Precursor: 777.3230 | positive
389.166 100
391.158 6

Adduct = [2M+H]+
Formula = C19H24N4O3S
Precursor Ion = C38H49N8O6S2+
Instrument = Bruker timsTOF Pro 2
Collision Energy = 20 eV
Ccs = 261.9
